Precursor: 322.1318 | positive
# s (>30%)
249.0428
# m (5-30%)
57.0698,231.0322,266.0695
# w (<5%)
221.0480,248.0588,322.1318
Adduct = [M+H]+
Formula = C16H20ClN3O2
Neutral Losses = C4H8 (butene) to 266.0695
Diagnostic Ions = 57.0698 = butyl cation
Smiles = CC(C)(C)NC(=O)C1CCN(c2nc3ccc(Cl)cc3o2)C1
Instrument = Orbitrap ID-X
Collision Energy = NCE 45
